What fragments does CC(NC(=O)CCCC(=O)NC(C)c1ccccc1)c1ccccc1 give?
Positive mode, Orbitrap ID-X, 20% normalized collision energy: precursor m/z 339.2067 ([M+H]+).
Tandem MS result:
- High (>30%): 105.0696 [C8H9+], 114.0547 [C5H8NO2+], 218.1176 [C13H16NO2+]
- Mid (5-30%): 131.0813 [C5H11N2O2+], 235.1443 [C13H19N2O2+], 339.2069 [C21H27N2O2+]
